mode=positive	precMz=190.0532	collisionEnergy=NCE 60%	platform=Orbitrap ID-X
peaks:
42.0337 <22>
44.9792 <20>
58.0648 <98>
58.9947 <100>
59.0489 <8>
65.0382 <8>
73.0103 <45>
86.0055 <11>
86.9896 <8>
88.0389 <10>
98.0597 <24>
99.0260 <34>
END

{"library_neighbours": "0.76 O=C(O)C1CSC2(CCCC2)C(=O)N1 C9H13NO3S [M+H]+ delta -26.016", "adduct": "[M+H]+", "candidate_formulas": "C7H11NO3S (-0.2 ppm), C5H5F2N5O (-1.5 ppm), C8H4FN5 (+4.5 ppm)", "formula": "C7H11NO3S", "fragments": "99.0260 C5H7S+, 98.0597 C5H8NO+, 73.0103 C3H5S+, 58.9947 C2H3S+, 58.0648 C3H8N+", "smiles": "CC1(C)SCC(C(=O)O)NC1=O", "name": "(3S)-6,6-dimethyl-5-oxothiomorpholine-3-carboxylic acid"}
